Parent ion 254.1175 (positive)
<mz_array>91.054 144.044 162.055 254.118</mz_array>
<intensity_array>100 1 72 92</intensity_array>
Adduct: [M+H]+
Formula: C16H15NO2
Smiles: O=C(O)c1cccc2c1CN(Cc1ccccc1)C2
Instrument: Orbitrap ID-X
Collision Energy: NCE 20%
